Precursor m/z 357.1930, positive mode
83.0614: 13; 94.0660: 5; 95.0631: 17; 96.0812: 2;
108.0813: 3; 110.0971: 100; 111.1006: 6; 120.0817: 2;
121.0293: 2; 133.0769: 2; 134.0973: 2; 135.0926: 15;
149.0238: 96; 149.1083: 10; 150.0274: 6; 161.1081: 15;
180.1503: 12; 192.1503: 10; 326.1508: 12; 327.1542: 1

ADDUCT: [M+H]+
FORMULA: C19H24N4O3
PRECURSOR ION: C19H25N4O3+
GROUPS: amide; tertiary amine; benzene ring; piperidine; imidazole
SMILES: CN1CCCC(CNC(=O)c2cccc3c2OCO3)C1c1cncn1C
INSTRUMENT: Bruker timsTOF Pro 2
COLLISION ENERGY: 40 eV
CCS: 187.8
